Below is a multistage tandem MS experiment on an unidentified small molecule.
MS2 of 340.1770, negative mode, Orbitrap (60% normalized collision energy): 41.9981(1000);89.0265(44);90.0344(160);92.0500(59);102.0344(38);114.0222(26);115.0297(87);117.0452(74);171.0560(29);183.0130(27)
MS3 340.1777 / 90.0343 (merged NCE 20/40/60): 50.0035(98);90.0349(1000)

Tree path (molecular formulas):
C18H22N5O2-, minus C12H18N4O2 gives C6H4N-
How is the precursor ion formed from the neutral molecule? [M-H]-. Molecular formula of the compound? C18H23N5O2. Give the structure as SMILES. Cn1nnc2cc(C(=O)NC3CC(=O)N(C4CCCCC4)C3)ccc21. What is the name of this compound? N-(1-cyclohexyl-5-oxopyrrolidin-3-yl)-1-methyl-1H-1,2,3-benzotriazole-5-carboxamide.
